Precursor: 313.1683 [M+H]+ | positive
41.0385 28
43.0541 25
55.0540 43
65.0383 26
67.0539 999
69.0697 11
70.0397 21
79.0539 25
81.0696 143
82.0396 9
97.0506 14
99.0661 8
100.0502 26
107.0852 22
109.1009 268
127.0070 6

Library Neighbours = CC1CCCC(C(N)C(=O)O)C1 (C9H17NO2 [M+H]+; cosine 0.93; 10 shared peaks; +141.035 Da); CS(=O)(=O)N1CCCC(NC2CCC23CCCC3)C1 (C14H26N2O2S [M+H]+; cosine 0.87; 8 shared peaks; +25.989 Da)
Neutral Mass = 312.1620
Formula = C14H24N4O2S
Precursor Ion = C14H25N4O2S+
Fragments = 109.1009 C8H13+; 81.0696 C6H9+; 67.0539 C5H7+
Smiles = CC(C)n1ncnc1CNS(=O)(=O)CC12CCC(CC1)C2
Instrument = Orbitrap ID-X
Collision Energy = NCE 60
